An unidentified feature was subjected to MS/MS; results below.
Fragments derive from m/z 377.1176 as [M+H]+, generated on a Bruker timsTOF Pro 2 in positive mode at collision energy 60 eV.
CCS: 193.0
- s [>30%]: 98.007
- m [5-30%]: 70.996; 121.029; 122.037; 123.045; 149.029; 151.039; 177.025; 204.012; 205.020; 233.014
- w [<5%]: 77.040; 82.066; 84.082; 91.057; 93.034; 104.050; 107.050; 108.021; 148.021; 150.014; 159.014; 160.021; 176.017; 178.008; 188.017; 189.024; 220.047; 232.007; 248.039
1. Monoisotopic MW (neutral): 376.1093
2. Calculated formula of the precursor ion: C18H21N2O5S+
3. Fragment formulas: 205.020 C10H7NO2S+, 151.039 C8H7O3+, 98.007 C4H4NS+
4. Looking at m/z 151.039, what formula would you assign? C8H7O3+
5. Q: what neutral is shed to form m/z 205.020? C8H14NO3
6. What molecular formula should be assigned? C18H20N2O5S
7. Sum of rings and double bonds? 10
8. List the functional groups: carboxylic acid, amide, methoxy, benzene ring, piperidine, thiazole
9. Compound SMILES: COc1cc(C(=O)N2CCCC(C(=O)O)C2)ccc1OCc1cscn1
10. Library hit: 1-{3-methoxy-4-[(1,3-thiazol-4-yl)methoxy]benzoyl}piperidine-3-carboxylic acid
